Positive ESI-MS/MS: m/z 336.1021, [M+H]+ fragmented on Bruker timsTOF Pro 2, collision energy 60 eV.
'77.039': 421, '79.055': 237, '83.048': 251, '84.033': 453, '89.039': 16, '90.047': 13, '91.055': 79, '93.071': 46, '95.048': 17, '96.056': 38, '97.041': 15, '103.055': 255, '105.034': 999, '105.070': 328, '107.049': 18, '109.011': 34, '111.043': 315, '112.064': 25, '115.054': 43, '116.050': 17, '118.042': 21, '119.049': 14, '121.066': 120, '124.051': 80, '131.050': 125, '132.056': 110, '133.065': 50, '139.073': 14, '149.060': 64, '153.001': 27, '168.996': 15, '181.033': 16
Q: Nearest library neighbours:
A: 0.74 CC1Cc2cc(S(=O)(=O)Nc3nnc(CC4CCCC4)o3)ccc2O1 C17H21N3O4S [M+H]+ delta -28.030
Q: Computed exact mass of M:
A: 335.0940
Q: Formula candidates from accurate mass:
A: C15H17N3O4S (+2.5 ppm), C20H14FNO3 (-2.8 ppm), C11H16F2N5O3P (-3.2 ppm), C10H15ClF5N5 (+3.6 ppm), C12H21ClF3NO2S (+4.4 ppm); 78 CHNOPSFCl formulas within 10 ppm
Q: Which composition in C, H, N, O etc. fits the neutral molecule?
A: C15H17N3O4S
Q: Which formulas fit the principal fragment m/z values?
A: 131.050 C9H7O+; 124.051 C5H6N3O+; 121.066 C8H9O+; 105.070 C8H9+; 105.034 C7H5O+; 103.055 C8H7+; 79.055 C6H7+; 77.039 C6H5+
Q: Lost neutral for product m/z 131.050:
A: C6H11N3O3S
Q: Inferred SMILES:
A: n1c(NS(=O)(=O)c2cccc3c2OCCC3)cncc1OCC
